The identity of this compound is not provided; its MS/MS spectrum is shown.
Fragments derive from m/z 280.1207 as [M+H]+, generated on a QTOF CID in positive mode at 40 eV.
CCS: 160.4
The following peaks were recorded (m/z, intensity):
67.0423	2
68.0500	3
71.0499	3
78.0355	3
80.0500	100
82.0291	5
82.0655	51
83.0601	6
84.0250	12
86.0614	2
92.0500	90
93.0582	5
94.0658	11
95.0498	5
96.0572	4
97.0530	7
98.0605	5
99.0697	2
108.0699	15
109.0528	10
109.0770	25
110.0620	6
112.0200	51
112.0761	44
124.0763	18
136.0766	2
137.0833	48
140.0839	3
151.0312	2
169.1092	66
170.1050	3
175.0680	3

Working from [M+H]+: M = 280.1207 - 1.0073 = 279.1134 Da.
Only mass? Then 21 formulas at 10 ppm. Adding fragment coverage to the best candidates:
C13H18N3O2P -0.9 ppm, 98%
C12H14FN5O2 +1.0 ppm, 100%
C9H15F2N5O3 -3.1 ppm, 100%
C10H19FN3O3P -5.0 ppm, 100%
C12H17N5OS -7.0 ppm, 98%
The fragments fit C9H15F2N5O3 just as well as C12H14FN5O2, but the true formula is C12H14FN5O2 (+1.0 ppm, RDBE 8).
Given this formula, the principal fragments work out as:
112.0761 C6H10NO+, loss of C6H5FN4O
112.0200 C5H3FNO+, loss of C7H12N4O
98.0605 C5H8NO+, loss of C7H7FN4O
84.0250 C4H3FN+, loss of C8H12N4O2
82.0655 C5H8N+, loss of C7H7FN4O2
82.0291 C4H4NO+, loss of C8H11FN4O
80.0500 C5H6N+, loss of C7H9FN4O2
68.0500 C4H6N+, loss of C8H9FN4O2
These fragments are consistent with 4-[(3S,4S)-1-(4-fluoro-1H-pyrrole-2-carbonyl)-4-methoxypyrrolidin-3-yl]-1H-1,2,3-triazole, C12H14FN5O2 (COC1CN(C(=O)c2cc(F)c[nH]2)CC1c1c[nH]nn1).
